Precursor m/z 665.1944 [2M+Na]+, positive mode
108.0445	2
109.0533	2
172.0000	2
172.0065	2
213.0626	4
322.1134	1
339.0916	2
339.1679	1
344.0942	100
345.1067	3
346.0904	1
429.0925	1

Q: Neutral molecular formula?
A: C16H19NO4S
Q: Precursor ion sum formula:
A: C32H38N2NaO8S2+
Q: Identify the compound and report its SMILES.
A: COc1ccc(C(C)C)cc1S(=O)(=O)Nc1cccc(O)c1
Q: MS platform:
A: Bruker timsTOF Pro 2
Q: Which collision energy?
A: 20/40/60 eV combined
Q: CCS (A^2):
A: 256.0
